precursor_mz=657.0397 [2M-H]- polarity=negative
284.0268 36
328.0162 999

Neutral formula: C12H12ClN3O4S. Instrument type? Bruker timsTOF Pro 2. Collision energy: 20 eV. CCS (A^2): 223.8.
